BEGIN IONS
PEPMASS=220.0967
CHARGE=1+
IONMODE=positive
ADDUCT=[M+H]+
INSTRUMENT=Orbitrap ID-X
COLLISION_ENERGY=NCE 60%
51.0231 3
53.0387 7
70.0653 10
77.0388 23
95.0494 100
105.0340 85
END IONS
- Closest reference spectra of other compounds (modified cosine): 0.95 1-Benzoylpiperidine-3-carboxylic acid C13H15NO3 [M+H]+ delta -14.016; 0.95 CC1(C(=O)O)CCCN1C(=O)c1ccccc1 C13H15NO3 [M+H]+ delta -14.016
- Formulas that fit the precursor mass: C12H13NO3 (-0.5 ppm), C7H14ClN5O (+3.4 ppm), C6H14N5O2P (+4.2 ppm); 4 CHNOPSFCl formulas within 5 ppm
- Which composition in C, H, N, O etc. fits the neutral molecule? C12H13NO3
- Annotate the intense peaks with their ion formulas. 105.0340 C7H5O+; 77.0388 C6H5+; 70.0653 C4H8N+; 53.0387 C4H5+; 51.0231 C4H3+
- Single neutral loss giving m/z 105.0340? C5H9NO2
- Annotated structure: O=C(O)C1CCCN1C(=O)c1ccccc1
